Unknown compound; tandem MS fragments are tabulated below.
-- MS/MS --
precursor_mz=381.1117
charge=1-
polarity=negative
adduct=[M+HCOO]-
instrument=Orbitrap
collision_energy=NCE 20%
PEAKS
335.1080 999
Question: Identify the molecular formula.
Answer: C17H13FN6O
Question: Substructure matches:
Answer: benzene ring, pyridine, pyrazole, pyrimidine, aryl fluoride
Question: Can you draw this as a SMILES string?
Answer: n1cnc(NCc2ccc(Oc3cccnc3)c(F)c2)c2cn[nH]c12
